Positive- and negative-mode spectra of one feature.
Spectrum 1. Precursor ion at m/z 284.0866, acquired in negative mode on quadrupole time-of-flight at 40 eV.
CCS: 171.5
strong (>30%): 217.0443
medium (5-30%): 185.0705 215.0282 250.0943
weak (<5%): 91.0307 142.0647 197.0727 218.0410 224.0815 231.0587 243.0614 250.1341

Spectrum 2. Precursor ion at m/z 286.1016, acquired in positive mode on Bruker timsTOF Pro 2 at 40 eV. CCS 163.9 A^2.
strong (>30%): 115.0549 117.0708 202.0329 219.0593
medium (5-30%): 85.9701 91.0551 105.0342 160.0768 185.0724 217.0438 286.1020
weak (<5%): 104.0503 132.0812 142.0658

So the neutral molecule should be 285.0939 from 284.0866 as [M-H]-; 285.0943 from 286.1016 as [M+H]+.
Q: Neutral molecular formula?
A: C15H15N3OS
Q: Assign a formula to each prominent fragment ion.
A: from the [M-H]- precursor, 217.0443 C11H9N2OS-; 215.0282 C11H7N2OS-; 185.0705 C11H9N2O-; 91.0307 C5H3N2-
Q: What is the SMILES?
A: Cc1c(-c2ccccc2)[nH]c(SCCCC#N)nc1=O
